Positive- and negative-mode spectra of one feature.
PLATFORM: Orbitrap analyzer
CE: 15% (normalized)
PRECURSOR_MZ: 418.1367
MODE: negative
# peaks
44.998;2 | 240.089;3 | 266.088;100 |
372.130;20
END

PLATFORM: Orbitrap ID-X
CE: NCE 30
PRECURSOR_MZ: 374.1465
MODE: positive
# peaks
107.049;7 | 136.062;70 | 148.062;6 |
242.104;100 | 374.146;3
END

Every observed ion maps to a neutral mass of 373.1385 from 418.1367 as [M+HCOO]-; 373.1392 from 374.1465 as [M+H]+.
Question: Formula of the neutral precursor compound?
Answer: C17H19N5O5
Question: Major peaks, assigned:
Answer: from the [M+H]+ precursor, 242.104 C12H12N5O+, 148.062 C6H6N5+, 136.062 C5H6N5+, 107.049 C7H7O+
Question: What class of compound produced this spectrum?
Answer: Purine nucleosides
Question: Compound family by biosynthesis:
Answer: Carbohydrates; Nucleosides
Question: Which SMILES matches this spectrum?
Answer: C1(O)C(CO)OC(n2cnc3c(NCc4ccc(O)cc4)ncnc32)C1O
Question: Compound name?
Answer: N6-(4-Hydroxybenzyl)-adenosine
Question: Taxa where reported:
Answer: Solanum lycopersicum, Gastrodia elata
